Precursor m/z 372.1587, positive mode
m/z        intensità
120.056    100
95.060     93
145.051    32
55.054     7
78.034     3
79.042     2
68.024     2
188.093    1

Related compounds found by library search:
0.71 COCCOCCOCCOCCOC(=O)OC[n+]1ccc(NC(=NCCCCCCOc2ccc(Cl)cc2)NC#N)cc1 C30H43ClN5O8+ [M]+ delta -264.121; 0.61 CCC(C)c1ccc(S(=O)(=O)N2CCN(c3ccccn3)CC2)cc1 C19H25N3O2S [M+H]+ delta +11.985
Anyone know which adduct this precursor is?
[M+H]+
Candidate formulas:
C19H22ClN5O (+0.4 ppm), C14H22ClF4N5 (+3.9 ppm), C11H20F3N7O4 (-3.9 ppm), C18H26ClNO5 (+4.0 ppm); 40 CHNOPSFCl formulas within 5 ppm
Candidate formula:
C19H22ClN5O
Assign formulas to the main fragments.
145.051 C7H5N4+, 120.056 C6H6N3+, 95.060 C5H7N2+
Compound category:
Benzenoids / Phenol ethers
Structural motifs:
nitrile; guanidine; benzene ring; pyridine; aryl chloride
Tentative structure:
N#CNC(=NCCCCCCOc1ccc(Cl)cc1)Nc1ccncc1
Record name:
1-[6-(4-chlorophenoxy)hexyl]-2-cyano-3-pyridin-4-ylguanidine
Which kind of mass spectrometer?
Orbitrap ID-X
Which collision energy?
NCE 60
